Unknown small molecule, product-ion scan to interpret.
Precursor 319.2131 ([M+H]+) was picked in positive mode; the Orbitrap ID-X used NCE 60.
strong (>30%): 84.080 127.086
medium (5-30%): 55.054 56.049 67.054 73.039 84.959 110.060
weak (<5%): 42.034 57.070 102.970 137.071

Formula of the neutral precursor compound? C17H26N4O2. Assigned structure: CC(C)(C)NC(=O)N1CCC(COc2ccc(C3CC3)nn2)C1.
